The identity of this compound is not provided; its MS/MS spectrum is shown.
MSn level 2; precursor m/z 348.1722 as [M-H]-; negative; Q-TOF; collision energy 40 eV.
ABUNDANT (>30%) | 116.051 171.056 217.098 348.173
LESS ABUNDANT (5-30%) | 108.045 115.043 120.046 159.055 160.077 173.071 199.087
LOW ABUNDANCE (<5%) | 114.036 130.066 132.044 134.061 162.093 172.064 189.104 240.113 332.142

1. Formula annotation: C21H23N3O2
2. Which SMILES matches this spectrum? COc1cccc(N2CCC(CNC(=O)c3ccc4cc[nH]c4c3)C2)c1
3. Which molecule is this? N-{[1-(3-methoxyphenyl)pyrrolidin-3-yl]methyl}-1H-indole-6-carboxamide
